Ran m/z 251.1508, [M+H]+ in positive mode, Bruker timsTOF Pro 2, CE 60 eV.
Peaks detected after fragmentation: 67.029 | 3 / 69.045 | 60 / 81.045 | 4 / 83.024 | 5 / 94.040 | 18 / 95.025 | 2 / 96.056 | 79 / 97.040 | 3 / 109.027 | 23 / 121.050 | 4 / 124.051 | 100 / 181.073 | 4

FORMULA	C12H18N4O2
CLASS	Organoheterocyclic compounds / Imidazopyrimidines
SMILES	CC(C)CCn1cnc2c1c(=O)n(C)c(=O)n2C
NAME	Theophylline, 7-isopentyl-
